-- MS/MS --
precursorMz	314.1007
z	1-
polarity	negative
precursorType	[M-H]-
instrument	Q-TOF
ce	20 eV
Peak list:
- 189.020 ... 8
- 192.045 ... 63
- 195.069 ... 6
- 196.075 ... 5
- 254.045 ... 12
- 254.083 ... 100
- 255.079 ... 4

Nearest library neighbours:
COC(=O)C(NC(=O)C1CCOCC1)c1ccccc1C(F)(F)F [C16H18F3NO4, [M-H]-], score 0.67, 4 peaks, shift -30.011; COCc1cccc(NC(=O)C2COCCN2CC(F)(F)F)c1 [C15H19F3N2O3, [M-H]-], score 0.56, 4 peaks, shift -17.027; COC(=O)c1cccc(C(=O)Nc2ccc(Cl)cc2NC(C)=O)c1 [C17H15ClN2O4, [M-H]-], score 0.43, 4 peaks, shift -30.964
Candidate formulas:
C15H16F3NO3 (-0.8 ppm), C12H23ClFNO3S (+2.7 ppm), C9H17N9S2 (+10.0 ppm); 47 CHNOPSFCl formulas within 10 ppm
Chemical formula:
C15H16F3NO3
Annotated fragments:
254.083 C15H12NO3-; 254.045 C12H7F3NO2-; 196.075 C13H10NO-; 195.069 C13H9NO-
Suggested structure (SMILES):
COC(=O)C(NC(=O)C1CCC1)c1ccccc1C(F)(F)F
